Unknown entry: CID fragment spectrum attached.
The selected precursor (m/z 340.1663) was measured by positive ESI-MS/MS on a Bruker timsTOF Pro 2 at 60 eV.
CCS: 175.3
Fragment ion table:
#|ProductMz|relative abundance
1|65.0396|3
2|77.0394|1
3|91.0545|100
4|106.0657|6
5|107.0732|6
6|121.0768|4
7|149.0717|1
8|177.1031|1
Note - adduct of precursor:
[M+H]+
What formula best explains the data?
C19H21N3O3
Elucidated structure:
c1cc(C)ncc1CNC(=O)C1COCC(=O)N1Cc1ccccc1
